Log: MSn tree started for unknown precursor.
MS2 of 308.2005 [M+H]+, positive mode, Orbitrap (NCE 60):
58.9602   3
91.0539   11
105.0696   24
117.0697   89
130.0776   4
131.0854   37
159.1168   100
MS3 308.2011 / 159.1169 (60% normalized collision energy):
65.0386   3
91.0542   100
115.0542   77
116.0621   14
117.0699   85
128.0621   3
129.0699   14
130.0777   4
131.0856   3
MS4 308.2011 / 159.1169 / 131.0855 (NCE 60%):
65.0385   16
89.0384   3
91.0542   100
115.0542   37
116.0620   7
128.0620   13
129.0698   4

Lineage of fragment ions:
C21H26NO+, minus C9H11NO gives C12H15+, minus C2H4 gives C10H11+
{"formula": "C21H25NO", "smiles": "CC(NC(=O)CCc1ccccc1)c1ccc2c(c1)CCCC2"}
